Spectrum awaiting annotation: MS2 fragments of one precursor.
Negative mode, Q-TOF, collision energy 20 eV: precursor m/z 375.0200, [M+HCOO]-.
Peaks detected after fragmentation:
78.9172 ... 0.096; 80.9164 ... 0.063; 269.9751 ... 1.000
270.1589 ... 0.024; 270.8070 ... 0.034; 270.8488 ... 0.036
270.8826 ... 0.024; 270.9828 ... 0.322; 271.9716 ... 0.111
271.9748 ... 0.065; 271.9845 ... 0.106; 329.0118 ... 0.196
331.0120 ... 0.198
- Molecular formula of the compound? C12H15BrN2O4
- Best-matching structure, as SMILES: NC(=O)CC1(O)CCCN(C(=O)c2occc2Br)C1
